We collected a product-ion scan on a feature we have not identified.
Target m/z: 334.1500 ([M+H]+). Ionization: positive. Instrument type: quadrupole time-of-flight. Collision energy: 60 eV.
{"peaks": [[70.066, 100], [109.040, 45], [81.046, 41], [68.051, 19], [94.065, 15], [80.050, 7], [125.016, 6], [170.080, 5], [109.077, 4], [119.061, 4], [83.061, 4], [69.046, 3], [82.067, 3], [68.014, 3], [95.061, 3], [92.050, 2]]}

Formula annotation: C13H18F3N5O2. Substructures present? amide, secondary amine, morpholine, pyrrolidine, trifluoromethyl. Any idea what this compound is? rac-(2R,3R)-3-methyl-4-[1-(pyrrolidin-3-yl)-1H-1,2,3-triazole-4-carbonyl]-2-(trifluoromethyl)morpholine. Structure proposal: FC(F)(F)C1OCCN(C(=O)c2cn(C3CCNC3)nn2)C1C.
